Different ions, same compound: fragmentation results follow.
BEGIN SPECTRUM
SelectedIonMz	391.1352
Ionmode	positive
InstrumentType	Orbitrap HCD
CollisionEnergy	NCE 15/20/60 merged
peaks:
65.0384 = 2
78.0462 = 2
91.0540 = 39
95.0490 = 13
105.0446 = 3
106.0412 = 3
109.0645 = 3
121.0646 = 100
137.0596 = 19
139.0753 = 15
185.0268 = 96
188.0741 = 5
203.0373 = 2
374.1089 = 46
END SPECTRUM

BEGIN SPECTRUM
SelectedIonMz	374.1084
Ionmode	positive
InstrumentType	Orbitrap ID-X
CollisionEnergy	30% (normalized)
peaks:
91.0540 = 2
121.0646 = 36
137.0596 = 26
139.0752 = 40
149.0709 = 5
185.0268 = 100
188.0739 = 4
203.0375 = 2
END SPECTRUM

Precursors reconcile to 373.1014 from 391.1352 as [M+NH4]+; 373.1011 from 374.1084 as [M+H]+.
Formula	C16H23NO5S2
Fragments	from the [M+NH4]+ precursor, 374.1089 C16H24NO5S2+, 188.0741 C8H14NO2S+, 185.0268 C8H9O3S+, 121.0646 C8H9O+, 91.0540 C7H7+
Smiles	COc1ccc(S(=O)(=O)N2CCCC3(CCS(=O)(=O)C3)C2)c(C)c1
